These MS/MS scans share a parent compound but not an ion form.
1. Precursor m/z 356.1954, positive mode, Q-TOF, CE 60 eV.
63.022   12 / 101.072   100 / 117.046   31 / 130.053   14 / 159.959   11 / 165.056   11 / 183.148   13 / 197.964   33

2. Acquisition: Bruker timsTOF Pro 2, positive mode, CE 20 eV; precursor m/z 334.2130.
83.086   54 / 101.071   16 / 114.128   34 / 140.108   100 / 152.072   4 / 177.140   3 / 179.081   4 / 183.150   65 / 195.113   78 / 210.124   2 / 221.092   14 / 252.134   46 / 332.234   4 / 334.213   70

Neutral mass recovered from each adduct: 333.2062 from 356.1954 as [M+Na]+, 333.2057 from 334.2130 as [M+H]+.
Question: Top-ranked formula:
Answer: C18H27N3O3
Question: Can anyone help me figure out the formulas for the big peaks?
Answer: from the [M+H]+ precursor, 252.134 C12H18N3O3+, 195.113 C10H15N2O2+, 183.150 C10H19N2O+, 140.108 C8H14NO+, 83.086 C6H11+
Question: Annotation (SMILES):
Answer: CC(=O)Nc1cccc(OCCNC(=O)N(C)C2CCCCC2)c1
